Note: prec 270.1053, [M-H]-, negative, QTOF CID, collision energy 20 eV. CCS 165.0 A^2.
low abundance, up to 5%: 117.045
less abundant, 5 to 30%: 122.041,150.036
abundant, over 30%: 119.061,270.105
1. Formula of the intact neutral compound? C15H14FN3O
2. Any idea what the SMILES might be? C(NC(=O)c1cncnc1C1CC1)c1ccc(F)cc1
